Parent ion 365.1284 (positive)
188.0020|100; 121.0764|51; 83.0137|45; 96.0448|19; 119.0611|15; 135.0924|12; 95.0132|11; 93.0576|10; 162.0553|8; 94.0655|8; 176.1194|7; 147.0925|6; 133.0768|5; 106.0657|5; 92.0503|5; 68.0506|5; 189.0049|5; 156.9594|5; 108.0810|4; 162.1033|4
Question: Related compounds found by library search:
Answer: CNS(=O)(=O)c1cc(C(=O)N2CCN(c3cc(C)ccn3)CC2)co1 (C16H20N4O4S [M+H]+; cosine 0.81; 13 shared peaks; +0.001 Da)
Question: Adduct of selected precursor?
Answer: [M+H]+
Question: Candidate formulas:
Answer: C15H28Cl2F2OS (+1.4 ppm), C16H20N4O4S (+1.6 ppm), C13H21F5N2O2S (-9.0 ppm), C12H24Cl2F2N4O2 (-9.1 ppm); 109 CHNOPSFCl formulas within 10 ppm
Question: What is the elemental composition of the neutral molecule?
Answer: C16H20N4O4S
Question: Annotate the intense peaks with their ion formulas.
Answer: 188.0020 C6H6NO4S+; 162.0553 C9H8NO2+; 135.0924 C8H11N2+; 121.0764 C7H9N2+; 119.0611 C7H7N2+; 96.0448 C5H6NO+; 95.0132 C5H3O2+; 93.0576 C6H7N+
Question: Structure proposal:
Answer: CNS(=O)(=O)c1cc(C(=O)N2CCN(c3cnccc3C)CC2)co1
Question: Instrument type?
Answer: Bruker timsTOF Pro 2
Question: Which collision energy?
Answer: 60 eV
Question: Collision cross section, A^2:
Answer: 173.6
